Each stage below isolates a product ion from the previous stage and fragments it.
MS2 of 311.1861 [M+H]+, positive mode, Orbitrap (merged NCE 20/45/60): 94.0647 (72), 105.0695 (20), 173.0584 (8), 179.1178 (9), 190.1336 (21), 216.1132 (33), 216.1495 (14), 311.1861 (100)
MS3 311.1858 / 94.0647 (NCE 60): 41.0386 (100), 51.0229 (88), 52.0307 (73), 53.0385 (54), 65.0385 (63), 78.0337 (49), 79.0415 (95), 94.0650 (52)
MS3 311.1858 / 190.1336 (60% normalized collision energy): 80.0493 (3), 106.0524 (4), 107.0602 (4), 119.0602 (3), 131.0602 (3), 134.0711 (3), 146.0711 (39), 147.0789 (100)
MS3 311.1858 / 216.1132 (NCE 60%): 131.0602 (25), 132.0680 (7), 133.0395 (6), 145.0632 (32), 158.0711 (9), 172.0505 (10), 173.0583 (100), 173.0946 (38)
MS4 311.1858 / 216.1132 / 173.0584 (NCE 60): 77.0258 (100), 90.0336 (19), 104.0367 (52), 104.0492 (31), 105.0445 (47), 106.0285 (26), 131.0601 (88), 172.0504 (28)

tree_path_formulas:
C18H23N4O+, minus C12H15N3O gives C6H8N+
C18H23N4O+, minus C7H7NO gives C11H16N3+
C18H23N4O+, minus C6H9N gives C12H14N3O+, minus C3H7 gives C9H7N3O+
1. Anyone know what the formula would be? C18H22N4O
2. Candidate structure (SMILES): CC(C)Cc1nc2ccc(NC(=O)C(C)n3cccc3)cc2[nH]1
